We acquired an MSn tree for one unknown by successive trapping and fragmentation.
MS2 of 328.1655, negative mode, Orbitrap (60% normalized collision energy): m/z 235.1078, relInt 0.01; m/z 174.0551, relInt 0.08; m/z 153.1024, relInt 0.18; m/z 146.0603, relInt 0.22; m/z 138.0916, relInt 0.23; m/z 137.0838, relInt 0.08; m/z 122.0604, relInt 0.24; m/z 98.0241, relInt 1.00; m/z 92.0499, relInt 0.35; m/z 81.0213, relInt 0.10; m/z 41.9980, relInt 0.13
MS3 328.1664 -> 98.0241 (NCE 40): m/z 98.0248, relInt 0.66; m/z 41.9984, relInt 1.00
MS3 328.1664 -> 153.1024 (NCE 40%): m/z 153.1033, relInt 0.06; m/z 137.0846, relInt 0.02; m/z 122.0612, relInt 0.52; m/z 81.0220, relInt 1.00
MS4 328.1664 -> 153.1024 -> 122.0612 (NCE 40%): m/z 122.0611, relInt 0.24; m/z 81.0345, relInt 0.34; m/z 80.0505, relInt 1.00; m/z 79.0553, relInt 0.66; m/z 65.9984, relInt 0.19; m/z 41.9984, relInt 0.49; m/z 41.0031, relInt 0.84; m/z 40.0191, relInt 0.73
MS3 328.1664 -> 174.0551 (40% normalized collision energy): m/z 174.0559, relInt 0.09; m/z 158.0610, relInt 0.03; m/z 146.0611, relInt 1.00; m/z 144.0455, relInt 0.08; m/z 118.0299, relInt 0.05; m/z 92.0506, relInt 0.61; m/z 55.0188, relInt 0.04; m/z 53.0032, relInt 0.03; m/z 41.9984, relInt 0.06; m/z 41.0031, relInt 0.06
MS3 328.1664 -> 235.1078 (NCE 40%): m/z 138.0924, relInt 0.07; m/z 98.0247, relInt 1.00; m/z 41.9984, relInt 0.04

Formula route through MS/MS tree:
C18H22N3O3- -(C14H18N2O)-> C4H4NO2-
C18H22N3O3- -(C10H9NO2)-> C8H13N2O- -(CH5N)-> C7H8NO-
C18H22N3O3- -(C8H14N2O)-> C10H8NO2-
C18H22N3O3- -(C6H7N)-> C12H15N2O3-
{"adduct": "[M-H]-", "formula": "C18H23N3O3", "smiles": "CC1(C)CC(=O)CC(=NNC(=O)CCC(=O)Nc2ccccc2)C1"}
